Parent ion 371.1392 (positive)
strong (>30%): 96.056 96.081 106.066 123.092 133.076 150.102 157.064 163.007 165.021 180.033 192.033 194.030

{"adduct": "[M+H]+", "formula": "C18H19ClN6O", "precursor_ion": "C18H20ClN6O+", "smiles": "CC(=O)Nc1c[nH]nc1C1CCCN(c2ncnc3cc(Cl)ccc23)C1", "instrument": "Bruker timsTOF Pro 2", "collision_energy": "60 eV", "ccs": "183.5"}
